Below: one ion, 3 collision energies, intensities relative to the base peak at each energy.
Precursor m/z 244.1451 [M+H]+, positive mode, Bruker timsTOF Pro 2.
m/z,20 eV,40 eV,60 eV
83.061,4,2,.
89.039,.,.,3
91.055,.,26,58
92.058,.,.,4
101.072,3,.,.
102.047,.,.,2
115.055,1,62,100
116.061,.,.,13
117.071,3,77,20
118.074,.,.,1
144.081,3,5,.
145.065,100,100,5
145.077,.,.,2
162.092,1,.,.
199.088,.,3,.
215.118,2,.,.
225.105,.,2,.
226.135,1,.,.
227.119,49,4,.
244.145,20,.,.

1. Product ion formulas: 227.119 C14H15N2O+, 117.071 C9H9+, 115.055 C9H7+, 91.055 C7H7+
2. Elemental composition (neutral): C14H17N3O
3. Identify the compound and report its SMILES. NCCCc1noc(-c2ccc3c(c2)CCC3)n1
4. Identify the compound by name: 3-[5-(2,3-dihydro-1H-inden-5-yl)-1,2,4-oxadiazol-3-yl]propan-1-amine
